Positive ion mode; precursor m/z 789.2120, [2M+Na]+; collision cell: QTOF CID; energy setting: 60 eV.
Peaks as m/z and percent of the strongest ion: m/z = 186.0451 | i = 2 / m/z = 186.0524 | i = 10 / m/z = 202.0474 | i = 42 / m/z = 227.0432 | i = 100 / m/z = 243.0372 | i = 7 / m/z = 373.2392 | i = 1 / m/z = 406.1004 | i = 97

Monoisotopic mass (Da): 383.1117
Precursor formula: C38H34N6NaO12+
Annotate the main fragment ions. 406.1004 C19H17N3NaO6+; 227.0432 C10H8N2NaO3+; 202.0474 C9H9NNaO3+; 186.0524 C9H9NNaO2+
What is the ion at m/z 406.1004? C19H17N3NaO6+
Neutral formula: C19H17N3O6
Index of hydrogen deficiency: 13
Anyone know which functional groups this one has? amide, methoxy, benzene ring
Structure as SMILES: COc1ccc(-c2nonc2NC(=O)C2COc3ccccc3O2)cc1OC
